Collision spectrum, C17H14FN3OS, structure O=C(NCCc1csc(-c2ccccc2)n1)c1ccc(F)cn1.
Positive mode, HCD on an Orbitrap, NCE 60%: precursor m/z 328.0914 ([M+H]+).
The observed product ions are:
	44.979 : 181
	85.010 : 999
	104.049 : 83
	114.035 : 146
	142.030 : 64
	176.053 : 28 C10H10NS+
	188.053 : 244 C11H10NS+
